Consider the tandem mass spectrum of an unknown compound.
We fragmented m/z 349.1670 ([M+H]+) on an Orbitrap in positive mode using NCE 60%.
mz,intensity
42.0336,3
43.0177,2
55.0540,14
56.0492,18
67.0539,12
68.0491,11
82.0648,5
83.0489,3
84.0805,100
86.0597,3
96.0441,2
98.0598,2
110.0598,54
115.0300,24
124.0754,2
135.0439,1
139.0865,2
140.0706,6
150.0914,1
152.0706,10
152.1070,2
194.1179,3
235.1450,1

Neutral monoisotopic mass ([M+H]+): 349.1670 - 1.0073 = 348.1597 Da
formula_candidates=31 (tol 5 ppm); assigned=C17H21FN4O3; error=-0.1 ppm; rdbe=9
Fragment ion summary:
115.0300 C4H4FN2O+, loss of C13H18N2O2
110.0598 C6H8NO+, loss of C11H14FN3O2
84.0805 C5H10N+, loss of C12H12FN3O3; tetrahydropyridinium (piperidine type)
68.0491 C4H6N+, loss of C13H16FN3O3
67.0539 C5H7+, loss of C12H15FN4O3
56.0492 C3H6N+, loss of C14H16FN3O3
55.0540 C4H7+, loss of C13H15FN4O3
Q: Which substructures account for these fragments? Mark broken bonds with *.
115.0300 *Oc1ncc(F)cn1
110.0598 *Cc1c(C)noc1C
84.0805 *C1CCN(*)CC1
Final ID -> Cc1noc(C)c1CCC(=O)N1CCC(Oc2ncc(F)cn2)CC1 | C17H21FN4O3
